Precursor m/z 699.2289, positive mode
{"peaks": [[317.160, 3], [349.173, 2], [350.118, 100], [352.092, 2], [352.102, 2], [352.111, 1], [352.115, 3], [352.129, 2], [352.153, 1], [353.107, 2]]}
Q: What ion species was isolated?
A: [2M+H]+
Q: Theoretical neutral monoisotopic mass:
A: 349.1096
Q: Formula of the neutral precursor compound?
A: C16H19N3O4S
Q: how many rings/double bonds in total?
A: 9
Q: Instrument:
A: Bruker timsTOF Pro 2
Q: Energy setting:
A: 40 eV
